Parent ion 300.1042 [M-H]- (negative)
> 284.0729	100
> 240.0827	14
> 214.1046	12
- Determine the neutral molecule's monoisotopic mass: 301.1114
- Possible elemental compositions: C17H16FNO3 (+0.2 ppm), C7H14F3N7O3 (+1.5 ppm), C12H17ClFN5O (+3.0 ppm), C12H20ClN5S (-4.4 ppm); 21 CHNOPSFCl formulas within 5 ppm
- What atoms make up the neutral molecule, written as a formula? C17H16FNO3
- What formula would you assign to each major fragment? 284.0729 C16H11FNO3-; 240.0827 C15H11FNO-; 214.1046 C14H13FN-
- SMILES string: c12c(c(O)cc(=O)n1-c1ccc(F)cc1)C(=O)CC(C)(C)C2
- Instrument: Orbitrap ID-X
- Energy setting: NCE 60
